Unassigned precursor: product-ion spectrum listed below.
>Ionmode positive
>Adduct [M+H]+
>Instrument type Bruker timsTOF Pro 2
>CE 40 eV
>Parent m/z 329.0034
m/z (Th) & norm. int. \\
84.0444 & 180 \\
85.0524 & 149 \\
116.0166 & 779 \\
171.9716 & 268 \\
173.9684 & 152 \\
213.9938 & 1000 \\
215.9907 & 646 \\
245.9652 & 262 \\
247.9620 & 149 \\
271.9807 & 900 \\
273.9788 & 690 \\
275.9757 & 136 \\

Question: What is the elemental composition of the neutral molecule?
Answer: C12H10Cl2N4OS
Question: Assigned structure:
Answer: O=C1NCCC1Sc1n[nH]c(-c2cc(Cl)cc(Cl)c2)n1
